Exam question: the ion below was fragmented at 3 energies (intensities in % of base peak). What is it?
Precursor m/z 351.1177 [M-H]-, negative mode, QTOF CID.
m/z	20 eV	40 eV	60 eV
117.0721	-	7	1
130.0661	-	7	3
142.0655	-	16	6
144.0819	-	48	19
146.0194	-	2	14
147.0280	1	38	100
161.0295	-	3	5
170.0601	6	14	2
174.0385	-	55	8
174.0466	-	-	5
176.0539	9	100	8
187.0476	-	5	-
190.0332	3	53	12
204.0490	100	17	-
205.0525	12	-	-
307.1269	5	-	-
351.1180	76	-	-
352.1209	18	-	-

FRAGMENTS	204.0490 C11H10NOS-; 190.0332 C10H8NOS-; 176.0539 C10H10NS-; 174.0385 C10H8NS-; 144.0819 C10H10N-; 142.0655 C10H8N-
FORMULA	C20H20N2O2S
SMILES	Cc1ccc(-c2csc(=O)n2CC(=O)Nc2ccc(C)cc2C)cc1
